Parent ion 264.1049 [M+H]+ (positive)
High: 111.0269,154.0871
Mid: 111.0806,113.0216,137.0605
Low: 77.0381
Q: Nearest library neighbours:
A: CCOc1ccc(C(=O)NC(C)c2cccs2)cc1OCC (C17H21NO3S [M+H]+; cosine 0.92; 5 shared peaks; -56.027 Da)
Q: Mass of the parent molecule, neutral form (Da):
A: 263.0980
Q: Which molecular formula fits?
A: C14H17NO2S
Q: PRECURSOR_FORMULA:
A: C14H18NO2S+
Q: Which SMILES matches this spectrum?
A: Cc1oc(C)c(C(=O)NC(C)c2cccs2)c1C
Q: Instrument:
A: Bruker timsTOF Pro 2
Q: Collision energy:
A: 20 eV
Q: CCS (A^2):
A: 157.9
